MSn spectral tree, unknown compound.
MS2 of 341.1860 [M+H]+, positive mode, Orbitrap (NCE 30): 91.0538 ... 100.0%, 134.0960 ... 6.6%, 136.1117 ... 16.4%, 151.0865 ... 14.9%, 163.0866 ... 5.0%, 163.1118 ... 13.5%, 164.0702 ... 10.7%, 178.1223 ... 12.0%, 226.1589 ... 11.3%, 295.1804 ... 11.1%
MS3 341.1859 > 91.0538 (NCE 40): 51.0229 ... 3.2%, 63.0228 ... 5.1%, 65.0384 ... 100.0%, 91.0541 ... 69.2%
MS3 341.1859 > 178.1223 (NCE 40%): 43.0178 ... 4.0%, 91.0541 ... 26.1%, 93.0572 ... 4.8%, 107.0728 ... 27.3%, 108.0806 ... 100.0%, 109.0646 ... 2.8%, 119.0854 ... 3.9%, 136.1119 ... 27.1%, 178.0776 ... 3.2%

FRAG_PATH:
C20H25N2O3+ -(C13H18N2O3)-> C7H7+
C20H25N2O3+ -(C9H9NO2)-> C11H16NO+
FORMULA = C20H24N2O3
SMILES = CCc1cccc(C)c1NC(=O)CC(NCc1ccccc1)C(=O)O
